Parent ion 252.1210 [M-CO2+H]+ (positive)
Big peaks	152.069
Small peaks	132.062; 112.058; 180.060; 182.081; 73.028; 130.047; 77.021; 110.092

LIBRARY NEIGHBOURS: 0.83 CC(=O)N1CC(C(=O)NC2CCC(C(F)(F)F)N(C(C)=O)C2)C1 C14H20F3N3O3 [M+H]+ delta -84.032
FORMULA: C12H16F3NO4
RDBE: 4
SMILES: O=C(O)C1CC(C(F)(F)F)CCN1C(=O)OCC1CC1
INSTRUMENT: Bruker timsTOF Pro 2
COLLISION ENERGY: 40 eV
CCS: 156.7
